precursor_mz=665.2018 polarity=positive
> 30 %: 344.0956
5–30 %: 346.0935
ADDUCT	[2M+Na]+
FORMULA	C14H16FN5OS
SMILES	Nc1nnc(SCCC(=O)Nc2cccc(F)c2)n1C1CC1
INSTRUMENT	Bruker timsTOF Pro 2
COLLISION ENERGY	20/40/60 eV combined
CCS	239.9
